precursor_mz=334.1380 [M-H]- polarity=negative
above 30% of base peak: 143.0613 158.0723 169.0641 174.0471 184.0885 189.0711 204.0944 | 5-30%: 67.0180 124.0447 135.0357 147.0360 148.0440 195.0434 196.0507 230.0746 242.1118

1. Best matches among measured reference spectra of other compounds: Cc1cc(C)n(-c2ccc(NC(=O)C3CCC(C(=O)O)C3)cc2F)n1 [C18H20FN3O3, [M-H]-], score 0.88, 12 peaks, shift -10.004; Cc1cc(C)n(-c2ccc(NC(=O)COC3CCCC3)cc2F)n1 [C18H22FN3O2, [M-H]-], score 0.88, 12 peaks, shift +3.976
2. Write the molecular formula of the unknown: C17H19F2N3O2
3. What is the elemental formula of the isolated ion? C17H18F2N3O2-
4. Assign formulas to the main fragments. 204.0944 C11H11FN3-, 196.0507 C11H6N3O-, 184.0885 C11H10N3-
5. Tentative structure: Cc1cc(C)n(-c2ccc(NC(=O)C3(F)CCOCC3)cc2F)n1
6. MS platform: Bruker timsTOF Pro 2
7. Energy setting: 60 eV
8. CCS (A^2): 185.1
